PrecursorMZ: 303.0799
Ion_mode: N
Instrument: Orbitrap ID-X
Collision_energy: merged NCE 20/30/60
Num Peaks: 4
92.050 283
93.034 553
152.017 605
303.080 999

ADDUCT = [M-H]-
FORMULA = C15H16N2O3S
SMILES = Cc1sc(NC(=O)COc2ccccc2)c(C(N)=O)c1C
